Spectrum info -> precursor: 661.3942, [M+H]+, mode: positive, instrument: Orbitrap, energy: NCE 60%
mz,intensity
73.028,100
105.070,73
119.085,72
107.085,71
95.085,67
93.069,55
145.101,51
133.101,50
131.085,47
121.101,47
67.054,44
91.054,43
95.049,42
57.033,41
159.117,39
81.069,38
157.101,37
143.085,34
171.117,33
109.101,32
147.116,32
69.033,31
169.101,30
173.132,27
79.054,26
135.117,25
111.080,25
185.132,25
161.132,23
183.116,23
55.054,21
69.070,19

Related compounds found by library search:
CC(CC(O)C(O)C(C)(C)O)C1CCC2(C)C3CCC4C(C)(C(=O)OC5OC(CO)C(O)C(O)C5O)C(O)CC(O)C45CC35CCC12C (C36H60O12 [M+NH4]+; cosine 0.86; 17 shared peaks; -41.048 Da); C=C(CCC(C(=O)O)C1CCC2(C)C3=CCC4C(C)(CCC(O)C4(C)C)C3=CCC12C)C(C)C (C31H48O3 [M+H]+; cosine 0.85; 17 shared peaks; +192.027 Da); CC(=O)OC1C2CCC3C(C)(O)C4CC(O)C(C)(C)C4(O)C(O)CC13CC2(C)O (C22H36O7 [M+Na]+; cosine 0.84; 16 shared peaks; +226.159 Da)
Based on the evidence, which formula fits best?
C37H56O10
What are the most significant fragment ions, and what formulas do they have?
145.101 C11H13+, 133.101 C10H13+, 119.085 C9H11+, 107.085 C8H11+, 105.070 C8H9+, 95.085 C7H11+, 93.069 C7H9+, 73.028 C3H5O2+
What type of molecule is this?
Cycloartanols and derivatives
NP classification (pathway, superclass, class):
Terpenoids > Triterpenoids > Cycloartane triterpenoids
Detected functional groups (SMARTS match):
ester; alcohol; glycoside; epoxide; steroid-type tetracycle
Tentative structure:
CC(=O)OC1CC23CC24CCC(OC2OCC(O)C(O)C2O)C(C)(C)C4CCC3C2(C)CC3OC4(CC(C)C3C12C)OCC1(C)OC14
What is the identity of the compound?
26-Deoxyactein
